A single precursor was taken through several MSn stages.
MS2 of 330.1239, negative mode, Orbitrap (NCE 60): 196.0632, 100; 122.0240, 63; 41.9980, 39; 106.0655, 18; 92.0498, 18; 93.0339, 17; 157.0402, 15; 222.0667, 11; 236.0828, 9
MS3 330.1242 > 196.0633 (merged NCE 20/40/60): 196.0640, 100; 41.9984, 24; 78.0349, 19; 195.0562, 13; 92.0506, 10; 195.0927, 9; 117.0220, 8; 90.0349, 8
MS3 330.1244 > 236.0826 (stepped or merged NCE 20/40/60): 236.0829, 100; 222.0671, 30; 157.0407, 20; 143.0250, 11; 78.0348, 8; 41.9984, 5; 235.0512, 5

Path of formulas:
C20H16N3O2- -(C8H8NO)-> C12H8N2O-
C20H16N3O2- -(C6H6O)-> C14H10N3O-
Adduct: [M-H]-
Formula: C20H17N3O2
Smiles: c1cnccc1C(=O)Nc1ccc(C(=O)N(C)c2ccccc2)cc1
